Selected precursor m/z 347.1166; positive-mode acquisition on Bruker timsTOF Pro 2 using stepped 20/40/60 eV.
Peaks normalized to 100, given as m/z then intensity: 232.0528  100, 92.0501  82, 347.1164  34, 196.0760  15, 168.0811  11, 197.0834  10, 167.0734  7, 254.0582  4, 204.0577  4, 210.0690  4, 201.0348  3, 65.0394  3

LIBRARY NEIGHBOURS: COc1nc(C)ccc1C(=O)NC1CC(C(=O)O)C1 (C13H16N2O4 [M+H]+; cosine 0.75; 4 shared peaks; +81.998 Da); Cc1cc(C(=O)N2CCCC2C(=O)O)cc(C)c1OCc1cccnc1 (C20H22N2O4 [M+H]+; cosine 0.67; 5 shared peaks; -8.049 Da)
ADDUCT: [M+H]+
NEUTRAL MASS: 346.1084
FORMULA: C18H19ClN2O3
PRECURSOR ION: C18H20ClN2O3+
FRAGMENTS: 254.0582 C12H13ClNO3+; 232.0528 C13H11ClNO+; 210.0690 C11H13ClNO+; 204.0577 C12H11ClN+; 196.0760 C13H10NO+; 168.0811 C12H10N+; 167.0734 C12H9N+; 92.0501 C6H6N+
SMILES: O=C(O)C1CCCN1Cc1cc(Cl)ccc1OCc1cccnc1
